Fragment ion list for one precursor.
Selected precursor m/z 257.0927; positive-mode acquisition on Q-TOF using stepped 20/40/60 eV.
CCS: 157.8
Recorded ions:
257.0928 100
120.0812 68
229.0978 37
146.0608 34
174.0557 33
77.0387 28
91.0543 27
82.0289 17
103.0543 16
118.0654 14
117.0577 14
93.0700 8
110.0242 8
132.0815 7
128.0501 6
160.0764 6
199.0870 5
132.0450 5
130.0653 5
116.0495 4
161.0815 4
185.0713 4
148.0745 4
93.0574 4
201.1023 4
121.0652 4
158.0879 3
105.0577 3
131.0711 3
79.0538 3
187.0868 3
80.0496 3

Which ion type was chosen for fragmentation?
[M+H-CH3OH]+
Identify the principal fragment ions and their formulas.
229.0978 C13H13N2O2+, 174.0557 C10H8NO2+, 146.0608 C9H8NO+, 120.0812 C8H10N+, 118.0654 C8H8N+, 103.0543 C8H7+, 82.0289 C4H4NO+, 77.0387 C6H5+
Name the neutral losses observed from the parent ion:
CO (carbon monoxide) to 229.0978
Which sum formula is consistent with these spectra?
C15H16N2O4
Note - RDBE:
9
Predicted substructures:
ester; amide; methoxy; benzene ring
Identify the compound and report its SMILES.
COC(=O)c1cc(NC(=O)Cc2ccon2)cc(C)c1C
Identify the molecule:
methyl 2,3-dimethyl-5-[2-(1,2-oxazol-3-yl)acetamido]benzoate
